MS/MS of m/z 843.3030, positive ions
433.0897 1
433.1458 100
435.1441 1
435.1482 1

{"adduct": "[2M+Na]+", "neutral_mass": "410.1566", "formula": "C19H21F3N4O3", "fragments": "433.1458 C19H21F3N4NaO3+", "instrument": "Bruker timsTOF Pro 2", "collision_energy": "40 eV", "ccs": "268.2"}
